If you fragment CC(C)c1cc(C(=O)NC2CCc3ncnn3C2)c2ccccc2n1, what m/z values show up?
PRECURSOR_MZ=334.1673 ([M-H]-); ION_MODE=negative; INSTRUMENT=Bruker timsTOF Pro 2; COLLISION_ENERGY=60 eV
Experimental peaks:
low (≤ 5 %) | 82.041 [C3H4N3-]
mid (5–30 %) | 81.034 [C5H5O-], 120.057 [C6H6N3-], 153.059 [C11H7N-], 155.074 [C11H9N-], 168.081 [C12H10N-]
high (> 30 %) | 170.098 [C12H12N-]
